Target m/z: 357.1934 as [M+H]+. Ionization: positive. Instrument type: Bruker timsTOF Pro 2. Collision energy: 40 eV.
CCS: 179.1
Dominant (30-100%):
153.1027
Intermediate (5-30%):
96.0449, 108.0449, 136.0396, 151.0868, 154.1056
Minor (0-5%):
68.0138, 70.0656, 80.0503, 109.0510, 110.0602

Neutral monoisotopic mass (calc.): 356.1848. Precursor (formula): C19H25N4O3+. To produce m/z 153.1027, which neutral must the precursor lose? C11H12N2O2. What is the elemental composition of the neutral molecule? C19H24N4O3. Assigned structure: CN(C)Cc1cc(OC2CCN(C(=O)c3conc3C3CC3)C2)ccn1. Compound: [(4-{[1-(3-cyclopropyl-1,2-oxazole-4-carbonyl)pyrrolidin-3-yl]oxy}pyridin-2-yl)methyl]dimethylamine.
